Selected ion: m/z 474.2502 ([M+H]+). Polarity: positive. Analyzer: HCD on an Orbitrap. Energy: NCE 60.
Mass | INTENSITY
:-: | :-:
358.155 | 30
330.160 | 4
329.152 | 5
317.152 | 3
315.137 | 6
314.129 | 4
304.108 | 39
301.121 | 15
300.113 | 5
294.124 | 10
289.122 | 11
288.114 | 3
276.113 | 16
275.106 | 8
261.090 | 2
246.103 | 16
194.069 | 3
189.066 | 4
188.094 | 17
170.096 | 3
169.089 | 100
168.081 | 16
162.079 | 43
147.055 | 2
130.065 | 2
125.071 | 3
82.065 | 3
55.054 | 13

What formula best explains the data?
C27H31N5O3
What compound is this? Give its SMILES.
COc1cc(C(=O)N2CCC(O)C(N)C2)cc2nc(-c3cc4ccccc4n3CC3CC3)n(C)c12
